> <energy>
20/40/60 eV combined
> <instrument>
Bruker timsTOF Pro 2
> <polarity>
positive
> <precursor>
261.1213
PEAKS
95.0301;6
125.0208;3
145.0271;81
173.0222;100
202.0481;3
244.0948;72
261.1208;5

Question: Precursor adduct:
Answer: [M+H]+
Question: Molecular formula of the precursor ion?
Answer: C12H16F3N2O+
Question: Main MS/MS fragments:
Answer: 244.0948 C12H13F3NO+; 202.0481 C9H7F3NO+; 173.0222 C8H4F3O+; 145.0271 C7H4F3+
Question: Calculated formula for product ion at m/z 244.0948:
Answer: C12H13F3NO+
Question: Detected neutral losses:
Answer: H3N (ammonia) to 244.0948
Question: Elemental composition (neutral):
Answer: C12H15F3N2O
Question: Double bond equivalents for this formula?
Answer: 5
Question: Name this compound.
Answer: N-(3-amino-2-methylpropyl)-4-(trifluoromethyl)benzamide
Question: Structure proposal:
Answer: CC(CN)CNC(=O)c1ccc(C(F)(F)F)cc1
